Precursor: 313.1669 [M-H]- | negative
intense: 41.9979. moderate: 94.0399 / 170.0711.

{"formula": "C17H22N4O2", "fragments": "41.9979 CNO-", "smiles": "CCC(C)C(CO)NC(=O)c1cccc(Nc2ncccn2)c1", "instrument": "Orbitrap ID-X", "collision_energy": "60% (normalized)"}
